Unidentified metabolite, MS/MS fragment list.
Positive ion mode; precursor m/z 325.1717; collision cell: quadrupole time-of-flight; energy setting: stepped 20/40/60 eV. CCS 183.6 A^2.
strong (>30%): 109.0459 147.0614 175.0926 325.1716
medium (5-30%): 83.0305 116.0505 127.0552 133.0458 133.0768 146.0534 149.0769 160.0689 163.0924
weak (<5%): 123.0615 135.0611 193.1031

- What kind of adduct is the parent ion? [M+H]+
- Monoisotopic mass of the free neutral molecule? 324.1638
- Top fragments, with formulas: 175.0926 C12H12F+; 163.0924 C11H12F+; 160.0689 C11H9F+; 149.0769 C10H10F+; 147.0614 C10H8F+; 146.0534 C10H7F+; 133.0458 C9H6F+; 109.0459 C7H6F+
- Mass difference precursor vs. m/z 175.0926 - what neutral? C8H10N2O
- Formula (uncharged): C20H21FN2O
- Index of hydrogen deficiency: 11
- Does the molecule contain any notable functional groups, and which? secondary amine, nitrile, benzene ring, aryl fluoride
- Write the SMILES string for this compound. N#Cc1ccc(CNCC2(c3ccc(F)cc3)CCOCC2)cc1
- What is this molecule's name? 4-[({[4-(4-fluorophenyl)oxan-4-yl]methyl}amino)methyl]benzonitrile
